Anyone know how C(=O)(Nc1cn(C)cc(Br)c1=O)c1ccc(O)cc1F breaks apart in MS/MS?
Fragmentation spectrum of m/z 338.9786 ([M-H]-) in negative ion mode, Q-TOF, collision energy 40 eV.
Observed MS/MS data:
{"data": [[78.9196,69,"Br-"],[91.0182,6,"C6H3O-"],[110.0171,5,"C6H3FO-"],[111.0257,100,"C6H4FO-"],[185.9430,44,"C5H3BrN2O-"],[200.9663,19,"C6H6BrN2O-"],[212.9291,6,"C6H2BrN2O2-"],[338.9789,3,"C13H9BrFN2O3-"]]}
